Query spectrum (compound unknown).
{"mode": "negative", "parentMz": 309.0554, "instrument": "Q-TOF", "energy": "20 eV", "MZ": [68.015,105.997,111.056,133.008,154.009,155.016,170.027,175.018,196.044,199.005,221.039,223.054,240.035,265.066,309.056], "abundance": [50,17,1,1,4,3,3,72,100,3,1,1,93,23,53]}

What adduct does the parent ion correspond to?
[M-H]-
Formula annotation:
C13H14N2O5S
Substructures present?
carboxylic acid, sulfonamide, benzene ring
Structure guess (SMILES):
c1(S(=O)(=O)NC(C)c2ccon2)ccc(C)c(C(=O)O)c1
